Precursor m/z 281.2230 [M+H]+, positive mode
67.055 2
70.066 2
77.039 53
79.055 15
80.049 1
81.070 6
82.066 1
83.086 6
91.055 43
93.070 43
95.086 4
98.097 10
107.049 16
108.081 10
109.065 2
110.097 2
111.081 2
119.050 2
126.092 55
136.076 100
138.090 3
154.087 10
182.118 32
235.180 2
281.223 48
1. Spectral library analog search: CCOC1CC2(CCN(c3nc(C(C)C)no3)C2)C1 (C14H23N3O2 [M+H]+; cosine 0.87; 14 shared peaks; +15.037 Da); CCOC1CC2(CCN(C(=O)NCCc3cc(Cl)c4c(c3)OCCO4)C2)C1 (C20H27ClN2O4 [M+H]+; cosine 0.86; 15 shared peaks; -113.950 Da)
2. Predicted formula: C16H28N2O2
3. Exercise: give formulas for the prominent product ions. 182.118 C10H16NO2+, 136.076 C8H10NO+, 126.092 C7H12NO+, 107.049 C7H7O+, 93.070 C7H9+, 91.055 C7H7+, 79.055 C6H7+, 77.039 C6H5+
4. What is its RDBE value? 4
5. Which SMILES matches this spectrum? CCOC1CC2(CCN(C(=O)N3CCCCC3C)C2)C1
6. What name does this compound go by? 2-ethoxy-6-(2-methylpiperidine-1-carbonyl)-6-azaspiro[3.4]octane
7. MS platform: Bruker timsTOF Pro 2
8. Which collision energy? 20/40/60 eV combined
9. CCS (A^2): 170.9
